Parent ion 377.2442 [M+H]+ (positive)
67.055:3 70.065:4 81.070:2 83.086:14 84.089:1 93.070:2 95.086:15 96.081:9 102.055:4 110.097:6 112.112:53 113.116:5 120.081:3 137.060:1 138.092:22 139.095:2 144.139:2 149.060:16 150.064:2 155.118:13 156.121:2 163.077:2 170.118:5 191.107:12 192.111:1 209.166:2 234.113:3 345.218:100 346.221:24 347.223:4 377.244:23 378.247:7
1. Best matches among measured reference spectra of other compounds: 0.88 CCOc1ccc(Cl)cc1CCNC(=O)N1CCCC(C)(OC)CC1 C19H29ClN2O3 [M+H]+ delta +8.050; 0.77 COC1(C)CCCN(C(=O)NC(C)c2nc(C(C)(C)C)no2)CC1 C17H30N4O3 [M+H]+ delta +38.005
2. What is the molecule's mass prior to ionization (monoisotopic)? 376.2362
3. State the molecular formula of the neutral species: C21H32N2O4
4. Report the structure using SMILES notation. COC1(C)CCCN(C(=O)NCC(C)(C)c2ccc3c(c2)OCCO3)CC1
5. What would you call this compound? N-[2-(2,3-dihydro-1,4-benzodioxin-6-yl)-2-methylpropyl]-4-methoxy-4-methylazepane-1-carboxamide
6. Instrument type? Bruker timsTOF Pro 2
7. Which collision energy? stepped 20/40/60 eV
8. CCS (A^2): 188.4
